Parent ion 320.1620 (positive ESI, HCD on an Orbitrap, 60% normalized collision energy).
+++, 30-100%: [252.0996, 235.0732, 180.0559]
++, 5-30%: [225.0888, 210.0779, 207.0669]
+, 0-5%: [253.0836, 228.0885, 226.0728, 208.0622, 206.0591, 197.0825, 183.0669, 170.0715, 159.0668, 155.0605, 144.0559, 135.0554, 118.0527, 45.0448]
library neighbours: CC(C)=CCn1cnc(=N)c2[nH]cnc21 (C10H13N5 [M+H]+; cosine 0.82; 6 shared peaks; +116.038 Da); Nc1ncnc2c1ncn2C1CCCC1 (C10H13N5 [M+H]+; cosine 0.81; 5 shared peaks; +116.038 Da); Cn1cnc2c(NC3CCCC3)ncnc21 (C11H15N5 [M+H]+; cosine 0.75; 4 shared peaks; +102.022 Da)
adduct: [M+H]+
neutral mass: 319.1545
formula: C17H17N7
fragments: 252.0996 C12H10N7+; 235.0732 C12H7N6+; 183.0669 C10H7N4+
class: Organoheterocyclic compounds > Pyridines and derivatives > Pyrazolylpyridines
groups: pyridine; pyrazole; pyrimidine
smiles: Nc1ncnc2c1c(-c1cnc3[nH]ccc3c1)nn2C1CCCC1
